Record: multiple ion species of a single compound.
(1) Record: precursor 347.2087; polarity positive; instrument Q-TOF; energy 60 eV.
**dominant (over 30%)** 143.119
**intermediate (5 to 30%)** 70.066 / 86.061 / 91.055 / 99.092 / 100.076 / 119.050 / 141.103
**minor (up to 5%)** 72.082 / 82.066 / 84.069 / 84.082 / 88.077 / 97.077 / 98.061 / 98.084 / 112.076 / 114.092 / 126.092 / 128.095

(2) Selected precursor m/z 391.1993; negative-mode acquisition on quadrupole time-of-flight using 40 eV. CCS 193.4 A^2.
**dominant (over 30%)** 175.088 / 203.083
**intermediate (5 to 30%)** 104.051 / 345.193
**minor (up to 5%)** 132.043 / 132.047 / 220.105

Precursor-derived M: 346.2014 from 347.2087 as [M+H]+; 346.2011 from 391.1993 as [M+HCOO]-.
{"formula": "C18H26N4O3", "fragments": "from the [M+HCOO]- precursor, 345.193 C18H25N4O3-, 203.083 C11H11N2O2-, 175.088 C10H11N2O-, 104.051 C7H6N-", "smiles": "CCNC(=O)c1cccc(CNC(=O)N2CCN3CCOCC3C2)c1"}
